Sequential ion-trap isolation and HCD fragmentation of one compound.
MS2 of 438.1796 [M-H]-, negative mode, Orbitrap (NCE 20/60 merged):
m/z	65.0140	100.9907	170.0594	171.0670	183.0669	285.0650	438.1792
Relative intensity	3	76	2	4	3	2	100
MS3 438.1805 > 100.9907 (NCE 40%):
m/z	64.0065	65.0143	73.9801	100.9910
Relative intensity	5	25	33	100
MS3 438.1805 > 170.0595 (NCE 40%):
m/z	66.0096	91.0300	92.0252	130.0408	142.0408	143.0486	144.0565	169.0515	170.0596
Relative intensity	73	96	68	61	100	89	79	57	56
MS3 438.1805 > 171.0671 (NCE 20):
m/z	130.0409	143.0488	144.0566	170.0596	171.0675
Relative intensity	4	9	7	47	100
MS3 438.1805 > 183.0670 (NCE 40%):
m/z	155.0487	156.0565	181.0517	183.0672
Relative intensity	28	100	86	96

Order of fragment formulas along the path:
C22H25ClN7O- -(C19H23N5O)-> C3H2ClN2-
C22H25ClN7O- -(C13H19ClN3O)-> C9H6N4-
C22H25ClN7O- -(C13H18ClN3O)-> C9H7N4-
C22H25ClN7O- -(C12H18ClN3O)-> C10H7N4-
Formula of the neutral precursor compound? C22H26ClN7O
Connectivity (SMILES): O=C(C1CCCN(c2ccc3[nH]c(C4(n5cc(Cl)cn5)CC4)nc3n2)C1)N1CCCC1
